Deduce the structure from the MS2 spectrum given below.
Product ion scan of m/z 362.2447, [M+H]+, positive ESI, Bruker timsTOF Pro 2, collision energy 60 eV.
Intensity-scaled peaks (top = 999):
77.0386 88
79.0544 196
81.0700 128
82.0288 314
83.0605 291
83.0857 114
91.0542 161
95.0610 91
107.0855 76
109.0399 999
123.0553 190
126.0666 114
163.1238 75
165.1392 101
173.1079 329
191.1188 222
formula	C20H31N3O3
smiles	Cn1cc(C(=O)NC2CCOC3(CCOCC3)C2)c(C2CCCCC2)n1
